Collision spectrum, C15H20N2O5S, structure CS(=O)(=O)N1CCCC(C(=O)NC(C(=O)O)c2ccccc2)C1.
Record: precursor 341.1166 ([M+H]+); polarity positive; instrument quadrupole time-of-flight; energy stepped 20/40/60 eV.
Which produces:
m/z (Th) = 77.0385 79.0547 82.0653 83.0733 84.0811 106.0654 107.0493 108.0114 135.0443 152.0705 162.0587 164.0559 190.0535 295.1114 341.1166
Int. = 3 11 3 7 64 69 5 11 12 10 100 6 26 63 6
label = [C6H5+] [C6H7+] [C5H8N+] [C5H9N+] [C5H10N+] [C7H8N+] [C7H7O+] [C2H6NO2S+] [C8H7O2+] [C8H10NO2+] [C6H12NO2S+] - [C7H12NO3S+] [C14H19N2O3S+] [C15H21N2O5S+]
Collision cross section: 176.0
